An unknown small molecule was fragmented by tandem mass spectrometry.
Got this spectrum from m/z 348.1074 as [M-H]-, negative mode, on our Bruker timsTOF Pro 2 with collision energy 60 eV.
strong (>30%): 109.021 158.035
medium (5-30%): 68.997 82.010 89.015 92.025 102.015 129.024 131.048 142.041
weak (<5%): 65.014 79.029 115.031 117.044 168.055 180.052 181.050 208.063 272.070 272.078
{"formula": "C16H14F3N5O", "smiles": "O=C(Nc1nc2ccccc2n1C1CC1)c1ccn(CC(F)(F)F)n1"}
